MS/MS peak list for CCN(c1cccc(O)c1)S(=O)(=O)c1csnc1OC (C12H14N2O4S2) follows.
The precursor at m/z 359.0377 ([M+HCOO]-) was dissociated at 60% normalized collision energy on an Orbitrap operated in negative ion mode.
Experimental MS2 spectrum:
large [30-100%]: 50.003, 83.991, 114.002 | medium [5-30%]: 44.998, 81.976, 177.964, 188.005 | small [0-5%]: 56.980, 120.046, 134.061, 191.005
